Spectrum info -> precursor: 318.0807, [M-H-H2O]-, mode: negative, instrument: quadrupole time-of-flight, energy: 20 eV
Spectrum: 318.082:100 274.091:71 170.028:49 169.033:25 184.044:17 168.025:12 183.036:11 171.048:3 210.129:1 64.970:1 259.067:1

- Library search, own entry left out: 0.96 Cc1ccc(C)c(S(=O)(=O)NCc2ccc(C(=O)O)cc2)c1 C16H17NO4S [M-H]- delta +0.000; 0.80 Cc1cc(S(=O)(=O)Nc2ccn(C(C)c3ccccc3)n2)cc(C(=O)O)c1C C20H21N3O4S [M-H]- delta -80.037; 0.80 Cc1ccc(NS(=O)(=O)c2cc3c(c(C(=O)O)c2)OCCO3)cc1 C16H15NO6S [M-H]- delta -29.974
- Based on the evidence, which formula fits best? C16H19NO5S
- Major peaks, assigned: 274.091 C15H16NO2S-; 184.044 C8H10NO2S-; 183.036 C8H9NO2S-; 171.048 C8H11O2S-; 169.033 C8H9O2S-; 168.025 C8H8O2S-
- Give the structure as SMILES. O=S(C)(=O)Cc1ccccc1CNC(=O)C1(C(=O)O)CC=CC1
